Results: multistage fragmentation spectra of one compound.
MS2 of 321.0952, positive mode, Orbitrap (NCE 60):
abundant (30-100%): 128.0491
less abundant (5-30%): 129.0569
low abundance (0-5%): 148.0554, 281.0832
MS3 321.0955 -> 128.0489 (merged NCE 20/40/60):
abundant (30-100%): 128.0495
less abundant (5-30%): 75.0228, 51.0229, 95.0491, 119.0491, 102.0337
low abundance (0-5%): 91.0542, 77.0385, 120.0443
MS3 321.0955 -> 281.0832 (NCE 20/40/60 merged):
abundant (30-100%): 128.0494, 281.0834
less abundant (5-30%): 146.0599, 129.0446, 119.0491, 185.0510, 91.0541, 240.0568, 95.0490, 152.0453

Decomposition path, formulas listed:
C15H12F3N4O+ -(C6H6F3N3O)-> C9H6N+
C15H12F3N4O+ -(F2H2)-> C15H10FN4O+
Question: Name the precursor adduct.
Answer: [M+H]+
Question: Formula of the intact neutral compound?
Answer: C15H11F3N4O
Question: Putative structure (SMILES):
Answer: Cn1cc(NC(=O)c2ccc3ncccc3c2)c(C(F)(F)F)n1
